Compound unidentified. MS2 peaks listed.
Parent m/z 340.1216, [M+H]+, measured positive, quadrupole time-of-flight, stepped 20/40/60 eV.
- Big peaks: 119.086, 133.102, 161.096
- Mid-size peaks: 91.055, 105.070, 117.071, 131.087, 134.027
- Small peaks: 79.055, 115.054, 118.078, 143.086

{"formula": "C16H21NO5S", "name": "4-[3-(3,5-dimethylphenyl)propanoyl]-1,1-dioxo-1lambda6-thiomorpholine-3-carboxylic acid", "smiles": "c1c(C)cc(CCC(=O)N2CCS(=O)(=O)CC2C(=O)O)cc1C"}
